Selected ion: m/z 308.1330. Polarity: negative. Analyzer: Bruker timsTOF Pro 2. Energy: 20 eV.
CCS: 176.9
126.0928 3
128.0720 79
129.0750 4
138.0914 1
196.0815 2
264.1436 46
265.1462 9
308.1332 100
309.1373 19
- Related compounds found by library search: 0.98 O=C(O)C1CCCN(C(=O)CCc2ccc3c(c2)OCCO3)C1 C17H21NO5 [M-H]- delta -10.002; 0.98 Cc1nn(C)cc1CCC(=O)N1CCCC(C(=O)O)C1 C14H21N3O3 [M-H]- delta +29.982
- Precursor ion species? [M-H]-
- Anyone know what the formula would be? C16H23NO3S
- Assign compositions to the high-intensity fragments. 264.1436 C15H22NOS-, 128.0720 C6H10NO2-
- rdbe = 6
- Give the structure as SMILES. Cc1cc(CCCC(=O)N2CCCC(C(=O)O)C2)c(C)s1
